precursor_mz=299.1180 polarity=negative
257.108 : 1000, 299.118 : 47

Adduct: [M-H]-
Formula: C20H16N2O
Fragments: 257.108 C18H13N2-
Class: Organoheterocyclic compounds > Indoles and derivatives > Carbazoles
Smiles: c1ccc2c([nH]c3ccccc32)c1-c1ccccc1NC(C)=O
Name: GeA-69
Instrument: Orbitrap ID-X
Collision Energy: 30% (normalized)
